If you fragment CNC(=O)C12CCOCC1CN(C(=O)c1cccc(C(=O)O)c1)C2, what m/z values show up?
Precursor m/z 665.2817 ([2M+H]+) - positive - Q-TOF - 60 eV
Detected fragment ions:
idx, m/z, relative abundance, ion
1, 121.0292, 4, C7H5O2+
2, 126.0920, 30, C7H12NO+
3, 138.0917, 6, C8H12NO+
4, 149.0239, 100, C8H5O3+
5, 162.0553, 3, C9H8NO2+
6, 167.1185, 87, C9H15N2O+
7, 274.1071, 40, C15H16NO4+
8, 315.1340, 36, C17H19N2O4+
9, 333.1451, 24, C17H21N2O5+
CCS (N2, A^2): 255.8
